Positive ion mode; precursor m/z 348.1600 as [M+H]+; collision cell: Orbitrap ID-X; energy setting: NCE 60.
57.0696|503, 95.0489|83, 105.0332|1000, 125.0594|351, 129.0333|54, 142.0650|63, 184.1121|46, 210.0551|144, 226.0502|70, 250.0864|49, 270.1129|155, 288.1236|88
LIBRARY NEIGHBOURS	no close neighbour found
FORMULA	C22H21NO3
FRAGMENTS	270.1129 C16H16NO3+; 105.0332 C7H5O+; 57.0696 C4H9+
SMILES	C(=O)(c1ccccc1)c1c(-c2ccccc2)[nH]c(O)c(CCCC)c1=O
